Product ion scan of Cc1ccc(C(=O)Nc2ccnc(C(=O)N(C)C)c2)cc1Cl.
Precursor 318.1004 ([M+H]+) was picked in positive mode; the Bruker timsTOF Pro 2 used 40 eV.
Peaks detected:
[
94.0292;3
125.0159;13 = C7H6Cl+
153.0107;100 = C8H6ClO+
245.0485;8 = C13H10ClN2O+
]
CCS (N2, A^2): 178.8
